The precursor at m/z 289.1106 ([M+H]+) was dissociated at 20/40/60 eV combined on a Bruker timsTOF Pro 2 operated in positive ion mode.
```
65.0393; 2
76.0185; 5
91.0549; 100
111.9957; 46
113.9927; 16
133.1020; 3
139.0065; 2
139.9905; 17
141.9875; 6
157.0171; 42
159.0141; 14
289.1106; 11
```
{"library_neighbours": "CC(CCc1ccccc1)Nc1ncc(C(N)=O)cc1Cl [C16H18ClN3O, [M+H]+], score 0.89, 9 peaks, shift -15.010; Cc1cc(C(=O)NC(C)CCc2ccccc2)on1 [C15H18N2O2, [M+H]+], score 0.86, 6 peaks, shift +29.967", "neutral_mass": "288.1029", "candidate_formulas": "C16H17ClN2O (+1.3 ppm), C9H14ClFN8 (+6.7 ppm), C9H13F5N4O (+8.2 ppm); 40 CHNOPSFCl formulas within 10 ppm", "formula": "C16H17ClN2O", "precursor_ion": "C16H18ClN2O+", "rdbe": "9", "smiles": "CC(CCc1ccccc1)NC(=O)c1cc(Cl)ccn1"}
